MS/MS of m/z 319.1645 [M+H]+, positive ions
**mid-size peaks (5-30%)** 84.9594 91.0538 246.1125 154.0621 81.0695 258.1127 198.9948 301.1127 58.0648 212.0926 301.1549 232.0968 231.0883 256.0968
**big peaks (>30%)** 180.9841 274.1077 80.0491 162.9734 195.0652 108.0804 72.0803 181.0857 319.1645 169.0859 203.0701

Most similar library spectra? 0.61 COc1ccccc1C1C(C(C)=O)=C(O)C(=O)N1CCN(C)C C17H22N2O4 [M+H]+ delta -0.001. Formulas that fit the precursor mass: C13H26F3O3P (+0.2 ppm), C12H23ClN6O2 (+0.4 ppm), C17H22N2O4 (-2.3 ppm), C17H25ClF2O (+3.2 ppm); 17 CHNOPSFCl formulas within 5 ppm. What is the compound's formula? C17H22N2O4. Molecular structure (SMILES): COc1cc(C(=O)NN=CC2CC=CCC2)cc(OC)c1OC. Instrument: Orbitrap ID-X. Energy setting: NCE 30%.
